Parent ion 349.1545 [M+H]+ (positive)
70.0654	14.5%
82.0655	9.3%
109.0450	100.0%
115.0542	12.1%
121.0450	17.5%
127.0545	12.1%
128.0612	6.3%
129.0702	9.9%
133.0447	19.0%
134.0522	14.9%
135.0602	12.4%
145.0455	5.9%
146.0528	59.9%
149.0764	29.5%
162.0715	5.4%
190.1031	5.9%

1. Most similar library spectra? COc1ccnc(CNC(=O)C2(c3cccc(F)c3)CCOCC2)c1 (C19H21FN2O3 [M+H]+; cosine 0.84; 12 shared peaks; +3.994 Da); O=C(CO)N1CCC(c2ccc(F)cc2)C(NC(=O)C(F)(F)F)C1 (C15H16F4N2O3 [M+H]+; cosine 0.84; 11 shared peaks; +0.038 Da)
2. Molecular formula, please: C16H20F4N2O2
3. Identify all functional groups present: amide, alcohol, tertiary amine, benzene ring, piperidine, trifluoromethyl, aryl fluoride
4. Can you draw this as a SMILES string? O=C(NC1CN(CCCO)CCC1c1ccc(F)cc1)C(F)(F)F
5. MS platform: Bruker timsTOF Pro 2
6. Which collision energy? 60 eV
7. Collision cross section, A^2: 178.2
